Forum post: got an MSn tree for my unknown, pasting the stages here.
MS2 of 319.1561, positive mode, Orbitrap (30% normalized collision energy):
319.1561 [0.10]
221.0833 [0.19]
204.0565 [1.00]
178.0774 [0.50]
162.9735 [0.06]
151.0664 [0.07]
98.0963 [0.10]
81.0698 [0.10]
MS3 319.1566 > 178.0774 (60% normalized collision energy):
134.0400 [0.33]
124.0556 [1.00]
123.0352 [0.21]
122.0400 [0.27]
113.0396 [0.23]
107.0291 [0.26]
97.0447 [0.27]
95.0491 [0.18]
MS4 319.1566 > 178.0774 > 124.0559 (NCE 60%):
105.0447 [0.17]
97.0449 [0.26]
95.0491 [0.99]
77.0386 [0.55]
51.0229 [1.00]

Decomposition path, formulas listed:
C16H20FN4O2+ -(C7H11NO2)-> C9H9FN3+ -(C2H2N2)-> C7H7FN+
Adduct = [M+H]+
Formula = C16H19FN4O2
Smiles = O=C(Nc1cnn(-c2ccccc2F)c1)NC1CCC(O)CC1
